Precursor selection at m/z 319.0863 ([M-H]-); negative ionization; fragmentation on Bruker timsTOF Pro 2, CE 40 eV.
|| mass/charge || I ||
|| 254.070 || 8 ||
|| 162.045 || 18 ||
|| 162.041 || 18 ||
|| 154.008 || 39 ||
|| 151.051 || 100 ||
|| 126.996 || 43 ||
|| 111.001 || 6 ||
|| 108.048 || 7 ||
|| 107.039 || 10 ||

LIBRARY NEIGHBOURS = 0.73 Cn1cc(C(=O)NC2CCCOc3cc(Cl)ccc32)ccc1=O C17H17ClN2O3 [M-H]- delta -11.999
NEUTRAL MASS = 320.0928
FORMULA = C16H17ClN2O3
SMILES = CCOc1cc(Cl)ccc1CNC(=O)c1ccc(=O)n(C)c1
